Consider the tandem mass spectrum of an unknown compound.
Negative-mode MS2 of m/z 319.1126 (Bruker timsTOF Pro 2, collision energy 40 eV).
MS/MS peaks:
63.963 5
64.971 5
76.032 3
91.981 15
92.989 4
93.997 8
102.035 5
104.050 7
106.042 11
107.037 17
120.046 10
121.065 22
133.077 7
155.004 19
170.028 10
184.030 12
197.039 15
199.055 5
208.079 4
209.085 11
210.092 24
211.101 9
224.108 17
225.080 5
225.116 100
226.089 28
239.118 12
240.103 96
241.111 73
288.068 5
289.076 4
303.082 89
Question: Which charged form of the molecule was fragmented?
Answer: [M-H]-
Question: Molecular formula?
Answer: C16H20N2O3S
Question: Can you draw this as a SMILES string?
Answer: CNS(=O)(=O)c1ccc(NCc2ccc(C)c(OC)c2)cc1
